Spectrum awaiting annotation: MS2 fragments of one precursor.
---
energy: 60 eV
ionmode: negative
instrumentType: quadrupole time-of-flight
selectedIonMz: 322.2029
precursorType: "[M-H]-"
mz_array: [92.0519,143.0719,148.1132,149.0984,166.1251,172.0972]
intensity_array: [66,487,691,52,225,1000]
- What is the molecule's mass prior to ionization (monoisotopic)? 323.2097
- Give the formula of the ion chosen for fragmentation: C18H28NO4-
- Which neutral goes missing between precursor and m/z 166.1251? C8H12O3
- Formula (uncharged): C18H29NO4
- Annotated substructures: carboxylic acid; amide
- Structure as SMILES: CC1(C)CCC(=CC(=O)NCC(C(=O)O)C2CCOCC2)CC1
